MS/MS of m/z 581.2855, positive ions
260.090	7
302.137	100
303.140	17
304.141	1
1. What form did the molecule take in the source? [2M+Na]+
2. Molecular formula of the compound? C15H21NO4
3. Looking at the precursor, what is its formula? C30H42N2NaO8+
4. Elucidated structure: COc1ccc(CC(=O)NCCC(=O)OC(C)C)cc1
5. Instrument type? Bruker timsTOF Pro 2
6. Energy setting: 20/40/60 eV combined
7. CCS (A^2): 246.5
